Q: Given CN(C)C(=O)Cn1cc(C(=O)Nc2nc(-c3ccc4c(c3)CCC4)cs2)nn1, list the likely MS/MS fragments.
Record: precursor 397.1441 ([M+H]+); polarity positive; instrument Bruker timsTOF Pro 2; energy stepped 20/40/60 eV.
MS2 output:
Intense (above 30% of base peak): 115.088,153.067,217.080 [C12H13N2S+],243.060 [C13H11N2OS+],296.086,324.081,369.138,397.145 [C19H21N6O2S+]
Moderate (5-30%): 86.061 [C4H8NO+],127.088,147.027,172.023 [C10H6NS+],190.069,229.080,241.080,268.092
CCS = 206.4
